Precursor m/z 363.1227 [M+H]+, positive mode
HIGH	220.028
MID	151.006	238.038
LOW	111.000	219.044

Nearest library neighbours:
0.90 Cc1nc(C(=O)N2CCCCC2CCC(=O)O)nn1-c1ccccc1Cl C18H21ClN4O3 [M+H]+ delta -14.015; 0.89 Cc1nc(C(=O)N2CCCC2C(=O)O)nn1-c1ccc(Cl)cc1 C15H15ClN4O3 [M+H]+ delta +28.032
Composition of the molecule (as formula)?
C17H19ClN4O3
What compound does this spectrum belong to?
3-{1-[1-(4-chlorophenyl)-5-methyl-1H-1,2,4-triazol-3-yl]-N-cyclopropylformamido}-2-methylpropanoic acid
Deduced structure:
Cc1nc(C(=O)N(CC(C)C(=O)O)C2CC2)nn1-c1ccc(Cl)cc1
Instrument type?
Bruker timsTOF Pro 2
Collision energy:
40 eV
CCS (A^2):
186.8
